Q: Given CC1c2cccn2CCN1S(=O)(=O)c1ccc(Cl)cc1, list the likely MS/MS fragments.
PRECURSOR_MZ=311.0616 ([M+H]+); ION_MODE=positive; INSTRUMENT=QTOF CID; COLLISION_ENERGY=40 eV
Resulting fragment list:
80.0499 (rel. int. 8) <C5H6N+>
93.0572 (rel. int. 5) <C6H7N+>
94.0655 (rel. int. 100) <C6H8N+>
106.0653 (rel. int. 17) <C7H8N+>
107.0731 (rel. int. 27) <C7H9N+>
111.0000 (rel. int. 49) <C6H4Cl+>
121.0766 (rel. int. 57) <C7H9N2+>
135.0924 (rel. int. 23) <C8H11N2+>
139.0061 (rel. int. 5)
174.9623 (rel. int. 18) <C6H4ClO2S+>
Collision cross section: 166.7
